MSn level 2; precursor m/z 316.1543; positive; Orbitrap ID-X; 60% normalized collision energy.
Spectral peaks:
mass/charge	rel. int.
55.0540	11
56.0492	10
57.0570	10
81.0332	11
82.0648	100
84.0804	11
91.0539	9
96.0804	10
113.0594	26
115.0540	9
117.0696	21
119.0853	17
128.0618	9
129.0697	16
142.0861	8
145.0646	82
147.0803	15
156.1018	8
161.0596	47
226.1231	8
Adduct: [M+H]+
Formula: C18H21NO4
Smiles: COC(=O)C1CCN(Cc2cc(=O)oc3cc(C)ccc23)CC1
